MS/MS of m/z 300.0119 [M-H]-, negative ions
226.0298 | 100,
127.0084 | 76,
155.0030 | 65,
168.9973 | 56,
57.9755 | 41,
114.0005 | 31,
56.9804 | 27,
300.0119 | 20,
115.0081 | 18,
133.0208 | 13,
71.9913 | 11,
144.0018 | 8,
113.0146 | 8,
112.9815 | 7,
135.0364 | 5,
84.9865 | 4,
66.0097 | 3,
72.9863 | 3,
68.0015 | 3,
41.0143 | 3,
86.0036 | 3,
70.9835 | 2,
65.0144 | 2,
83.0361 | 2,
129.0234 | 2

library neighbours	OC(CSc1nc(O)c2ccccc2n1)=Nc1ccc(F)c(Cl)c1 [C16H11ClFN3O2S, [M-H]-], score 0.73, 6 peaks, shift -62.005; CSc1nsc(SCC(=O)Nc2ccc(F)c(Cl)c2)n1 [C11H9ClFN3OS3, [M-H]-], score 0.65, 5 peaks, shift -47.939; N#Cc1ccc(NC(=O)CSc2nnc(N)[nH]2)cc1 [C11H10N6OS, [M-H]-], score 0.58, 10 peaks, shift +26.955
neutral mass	301.0200
formula	C10H9ClFN5OS
fragments	155.0030 C4H3N4OS-, 127.0084 C3H3N4S-, 114.0005 C2H2N4S-, 57.9755 CNS-, 56.9804 C2HS-
class	Benzenoids > Benzene and substituted derivatives > Anilides
groups	amide; thioether; benzene ring; aryl fluoride; aryl chloride
smiles	n1c(SCC(=O)Nc2ccc(F)c(Cl)c2)n[nH]c1N
instrument	Orbitrap ID-X, MSn scans merged into one pseudo-MS2
collision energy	merged NCE 20/30/40/60
